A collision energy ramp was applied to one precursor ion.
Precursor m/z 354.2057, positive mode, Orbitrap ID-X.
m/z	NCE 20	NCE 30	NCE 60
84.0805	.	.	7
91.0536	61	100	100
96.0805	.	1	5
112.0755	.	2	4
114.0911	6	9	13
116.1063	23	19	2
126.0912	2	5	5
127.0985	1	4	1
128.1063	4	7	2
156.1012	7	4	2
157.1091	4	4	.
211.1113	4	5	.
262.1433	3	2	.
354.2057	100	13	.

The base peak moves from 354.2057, C22H28NO3+, at the lowest energy to 91.0536, C7H7+, at the highest.
adduct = [M+H]+
fragments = 116.1063 C6H14NO+; 114.0911 C6H12NO+; 91.0536 C7H7+
formula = C22H27NO3
smiles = Cc1ccccc1OCC(=O)N1CCCC(COCc2ccccc2)C1
